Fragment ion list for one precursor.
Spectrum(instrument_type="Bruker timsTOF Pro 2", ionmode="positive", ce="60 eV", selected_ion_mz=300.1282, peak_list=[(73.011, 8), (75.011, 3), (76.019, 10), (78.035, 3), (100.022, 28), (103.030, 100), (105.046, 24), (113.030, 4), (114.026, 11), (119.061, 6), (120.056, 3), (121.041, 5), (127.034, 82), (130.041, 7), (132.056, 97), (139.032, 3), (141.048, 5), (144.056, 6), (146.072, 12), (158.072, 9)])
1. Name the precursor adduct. [M+H]+
2. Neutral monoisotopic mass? 299.1205
3. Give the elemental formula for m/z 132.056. C7H6N3+
4. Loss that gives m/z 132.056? C8H12N2S
5. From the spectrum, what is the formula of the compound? C15H17N5S
6. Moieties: aniline nitrogen, nitrile, pyridine, thiazole
7. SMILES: Cc1csc(N2CCCN(c3ccc(C#N)cn3)CC2)n1
